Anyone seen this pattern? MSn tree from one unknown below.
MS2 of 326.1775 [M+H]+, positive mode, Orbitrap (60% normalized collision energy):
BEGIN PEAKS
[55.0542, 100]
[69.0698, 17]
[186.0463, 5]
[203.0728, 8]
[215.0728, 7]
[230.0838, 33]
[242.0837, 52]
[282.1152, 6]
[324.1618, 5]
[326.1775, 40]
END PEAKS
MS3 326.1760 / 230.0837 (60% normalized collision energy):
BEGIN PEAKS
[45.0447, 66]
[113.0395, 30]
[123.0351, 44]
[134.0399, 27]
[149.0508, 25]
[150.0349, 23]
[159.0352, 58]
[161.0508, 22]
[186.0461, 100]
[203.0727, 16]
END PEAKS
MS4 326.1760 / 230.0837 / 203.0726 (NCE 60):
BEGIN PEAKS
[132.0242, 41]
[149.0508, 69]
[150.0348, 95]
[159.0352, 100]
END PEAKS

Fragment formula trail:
C18H21FN5+, minus C7H12 gives C11H9FN5+, minus CHN gives C10H8FN4+
FORMULA: C18H20FN5
SMILES: CC1CC(C)CN(c2ncnc3c2cnn3-c2ccc(F)cc2)C1
